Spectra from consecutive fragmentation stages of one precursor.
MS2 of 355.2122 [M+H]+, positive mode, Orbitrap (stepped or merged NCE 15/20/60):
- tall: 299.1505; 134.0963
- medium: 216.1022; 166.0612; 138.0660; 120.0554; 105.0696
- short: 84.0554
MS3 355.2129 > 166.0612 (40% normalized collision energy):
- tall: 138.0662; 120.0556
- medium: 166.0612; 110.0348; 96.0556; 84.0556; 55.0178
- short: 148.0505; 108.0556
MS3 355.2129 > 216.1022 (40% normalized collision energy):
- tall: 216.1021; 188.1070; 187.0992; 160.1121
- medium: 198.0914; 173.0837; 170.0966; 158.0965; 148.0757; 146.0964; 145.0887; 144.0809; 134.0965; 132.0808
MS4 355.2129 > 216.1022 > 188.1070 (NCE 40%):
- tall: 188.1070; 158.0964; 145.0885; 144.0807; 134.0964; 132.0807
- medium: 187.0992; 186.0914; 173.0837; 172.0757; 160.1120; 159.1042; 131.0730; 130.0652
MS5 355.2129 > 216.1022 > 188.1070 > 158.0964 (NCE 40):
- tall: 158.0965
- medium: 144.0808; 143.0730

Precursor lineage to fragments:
C20H27N4O2+ -(C13H19N)-> C7H8N3O2+
C20H27N4O2+ -(C7H13N3)-> C13H14NO2+ -(CO)-> C12H14NO+ -(CH2O)-> C11H12N+
1. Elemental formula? C20H26N4O2
2. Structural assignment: Cc1cccc(N2CC(C(=O)Nc3ccnn3C(C)(C)C)CC2=O)c1C
